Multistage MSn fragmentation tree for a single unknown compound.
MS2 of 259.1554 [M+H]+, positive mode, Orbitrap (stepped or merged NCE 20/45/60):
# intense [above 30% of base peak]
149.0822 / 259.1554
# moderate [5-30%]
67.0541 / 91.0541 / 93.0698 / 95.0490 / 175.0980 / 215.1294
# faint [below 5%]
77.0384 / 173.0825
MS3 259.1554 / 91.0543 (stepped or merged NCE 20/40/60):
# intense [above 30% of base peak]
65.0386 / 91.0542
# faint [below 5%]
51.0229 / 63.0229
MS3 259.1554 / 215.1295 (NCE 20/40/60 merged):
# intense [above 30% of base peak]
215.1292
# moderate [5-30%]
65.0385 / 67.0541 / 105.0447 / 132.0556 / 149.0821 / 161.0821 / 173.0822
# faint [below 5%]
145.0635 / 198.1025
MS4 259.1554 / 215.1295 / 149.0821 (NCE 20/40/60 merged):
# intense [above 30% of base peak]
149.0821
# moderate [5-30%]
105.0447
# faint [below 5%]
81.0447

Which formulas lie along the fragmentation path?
C14H19N4O+, minus C7H12N4O gives C7H7+
C14H19N4O+, minus C2H4O gives C12H15N4+, minus C5H6 gives C7H9N4+
FORMULA: C14H18N4O
NAME: 3-{3-hydroxy-8-azabicyclo[3.2.1]octan-8-yl}-5,6-dimethylpyridazine-4-carbonitrile
SMILES: Cc1nnc(N2C3CCC2CC(O)C3)c(C#N)c1C
